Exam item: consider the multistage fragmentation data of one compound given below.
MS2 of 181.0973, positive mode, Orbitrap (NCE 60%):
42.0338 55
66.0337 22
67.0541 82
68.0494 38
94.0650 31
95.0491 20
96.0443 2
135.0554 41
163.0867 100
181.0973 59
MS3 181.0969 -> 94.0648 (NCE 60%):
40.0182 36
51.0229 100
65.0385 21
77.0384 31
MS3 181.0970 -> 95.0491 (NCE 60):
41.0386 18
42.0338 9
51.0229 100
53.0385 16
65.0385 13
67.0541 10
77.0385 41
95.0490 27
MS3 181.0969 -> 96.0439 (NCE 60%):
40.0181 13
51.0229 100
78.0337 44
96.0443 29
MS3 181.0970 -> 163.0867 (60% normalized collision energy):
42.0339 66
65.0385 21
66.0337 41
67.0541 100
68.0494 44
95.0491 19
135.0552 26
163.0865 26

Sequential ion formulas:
C9H13N2O2+ -(H2O)-> C9H11N2O+
adduct: [M+H]+
formula: C9H12N2O2
smiles: Cn1nc(C(=O)O)c2c1CCCC2
name: 1-METHYL-4,5,6,7-TETRAHYDRO-1H-INDAZOLE-3-CARBOXYLIC ACID
